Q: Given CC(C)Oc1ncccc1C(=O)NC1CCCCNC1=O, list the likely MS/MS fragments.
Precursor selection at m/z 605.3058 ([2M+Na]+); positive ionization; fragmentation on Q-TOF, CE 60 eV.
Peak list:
mz,intensity,formula
144.006,23,C6H3NNaO2+
151.085,32,C6H12N2NaO+
161.032,5,C6H6N2NaO2+
203.079,3,C9H12N2NaO2+
272.101,100,C12H15N3NaO3+
314.148,29,C15H21N3NaO3+
Collision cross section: 248.0
